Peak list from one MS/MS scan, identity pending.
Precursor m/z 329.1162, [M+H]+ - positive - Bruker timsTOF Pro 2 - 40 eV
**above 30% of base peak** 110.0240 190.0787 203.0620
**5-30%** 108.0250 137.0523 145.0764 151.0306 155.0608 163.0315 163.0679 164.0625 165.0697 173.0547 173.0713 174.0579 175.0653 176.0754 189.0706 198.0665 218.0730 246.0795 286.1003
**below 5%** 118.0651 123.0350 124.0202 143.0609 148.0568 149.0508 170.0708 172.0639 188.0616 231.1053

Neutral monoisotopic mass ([M+H]+): 329.1162 - 1.0073 = 328.1089 Da
Formula: C15H13FN6O2, +1.6 ppm, RDBE 12 (one of 67 candidates at 10 ppm).
Explained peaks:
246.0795 C11H9FN5O+, loss of C4H5NO
203.0620 C11H8FN2O+, loss of C4H6N4O
176.0754 C10H9FN2+, loss of C5H5N4O2
173.0713 C10H9N2O+, loss of C5H5FN4O
170.0708 C10H8N3+, loss of C5H6FN3O2
163.0679 C9H8FN2+, loss of C6H6N4O2
155.0608 C10H7N2+, loss of C5H7FN4O2
110.0240 C5H4NO2+, loss of C10H10FN5
108.0250 C6H3FN+, loss of C9H11N5O2
Fragment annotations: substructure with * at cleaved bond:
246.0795 *C(=O)Nc1ccc(F)c(-n2nnnc2C2CC2)c1
110.0240 *C(=O)c1cc(C)on1
108.0250 *Nc1ccc(F)c(*)c1
ID: Cc1cc(C(=O)Nc2ccc(F)c(-n3nnnc3C3CC3)c2)no1  FORMULA: C15H13FN6O2
